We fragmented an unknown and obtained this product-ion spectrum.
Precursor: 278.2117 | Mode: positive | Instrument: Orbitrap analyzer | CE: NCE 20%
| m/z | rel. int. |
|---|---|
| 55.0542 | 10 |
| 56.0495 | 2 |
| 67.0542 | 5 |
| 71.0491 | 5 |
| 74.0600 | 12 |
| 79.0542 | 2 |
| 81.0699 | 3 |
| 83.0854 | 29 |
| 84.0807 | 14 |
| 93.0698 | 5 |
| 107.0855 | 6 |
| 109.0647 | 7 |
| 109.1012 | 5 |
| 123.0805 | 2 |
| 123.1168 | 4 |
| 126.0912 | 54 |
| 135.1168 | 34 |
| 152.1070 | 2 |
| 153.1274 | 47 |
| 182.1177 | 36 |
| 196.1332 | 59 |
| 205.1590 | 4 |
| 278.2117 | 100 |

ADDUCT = [M+H-H2O]+
FORMULA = C17H29NO3
SMILES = CC(O)(CC(=O)NC1CCOC2(CCCCC2)C1)C1CC1
